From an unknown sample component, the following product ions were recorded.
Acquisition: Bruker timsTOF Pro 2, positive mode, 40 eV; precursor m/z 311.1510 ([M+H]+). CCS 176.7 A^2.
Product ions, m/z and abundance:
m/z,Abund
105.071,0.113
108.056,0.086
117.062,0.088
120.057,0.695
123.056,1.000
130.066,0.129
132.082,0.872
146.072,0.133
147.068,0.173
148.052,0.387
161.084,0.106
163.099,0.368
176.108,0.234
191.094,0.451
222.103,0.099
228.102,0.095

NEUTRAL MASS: 310.1430
PRECURSOR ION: C17H19N4O2+
FRAGMENTS: 191.094 C9H11N4O+, 176.108 C11H14NO+, 163.099 C8H11N4+, 148.052 C7H6N3O+, 147.068 C7H7N4+, 132.082 C9H10N+, 130.066 C9H8N+, 120.057 C6H6N3+
FORMULA: C17H18N4O2
RDBE: 11
GROUPS: tertiary amine; benzene ring; morpholine; pyrazole; pyrimidine
SMILES: O=c1cc(CN2CCOC(c3ccccc3)C2)[nH]c2ccnn12
NAME: 5-[(2-phenylmorpholin-4-yl)methyl]-4H,7H-pyrazolo[1,5-a]pyrimidin-7-one
